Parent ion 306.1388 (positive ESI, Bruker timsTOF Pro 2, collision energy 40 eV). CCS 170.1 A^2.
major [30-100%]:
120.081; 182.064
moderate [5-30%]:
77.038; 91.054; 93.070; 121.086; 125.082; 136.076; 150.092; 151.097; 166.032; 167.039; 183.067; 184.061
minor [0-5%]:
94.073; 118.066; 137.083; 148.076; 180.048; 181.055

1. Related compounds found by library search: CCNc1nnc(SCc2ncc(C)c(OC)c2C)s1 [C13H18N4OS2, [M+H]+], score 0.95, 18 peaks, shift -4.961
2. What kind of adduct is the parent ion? [M+H]+
3. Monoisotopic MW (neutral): 305.1310
4. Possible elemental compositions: C9H22F2N3O4P (-0.2 ppm), C10H22ClF2N3O3 (-0.8 ppm), C14H19N5OS (+1.6 ppm); 27 CHNOPSFCl formulas within 10 ppm
5. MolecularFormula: C14H19N5OS
6. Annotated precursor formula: C14H20N5OS+
7. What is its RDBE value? 8
8. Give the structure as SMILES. C=CCn1c(N)nnc1SCc1ncc(C)c(OC)c1C
